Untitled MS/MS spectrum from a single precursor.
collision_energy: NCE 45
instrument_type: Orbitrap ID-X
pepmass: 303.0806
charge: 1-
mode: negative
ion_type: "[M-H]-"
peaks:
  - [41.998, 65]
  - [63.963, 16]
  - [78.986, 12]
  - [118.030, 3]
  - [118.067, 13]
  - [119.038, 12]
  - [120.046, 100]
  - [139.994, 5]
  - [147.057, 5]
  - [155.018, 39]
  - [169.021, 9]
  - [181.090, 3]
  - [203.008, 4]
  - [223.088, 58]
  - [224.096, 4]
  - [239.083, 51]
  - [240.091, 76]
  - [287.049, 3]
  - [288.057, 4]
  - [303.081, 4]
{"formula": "C15H16N2O3S", "smiles": "CS(=O)(=O)c1ccc(NCc2ccc(C(N)=O)cc2)cc1"}
